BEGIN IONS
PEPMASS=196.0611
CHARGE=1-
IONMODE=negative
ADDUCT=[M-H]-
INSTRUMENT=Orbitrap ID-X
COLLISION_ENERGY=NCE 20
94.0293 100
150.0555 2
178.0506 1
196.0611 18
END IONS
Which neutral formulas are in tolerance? C7H13F2NOS (-1.1 ppm), C9H11NO4 (-2.2 ppm), C10H12FNS (+4.7 ppm)
MolecularFormula: C9H11NO4
Ion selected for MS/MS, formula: C9H10NO4-
MS2 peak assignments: 94.0293 C5H4NO-
Best-matching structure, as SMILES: CC(O)(Cn1ccccc1=O)C(=O)O
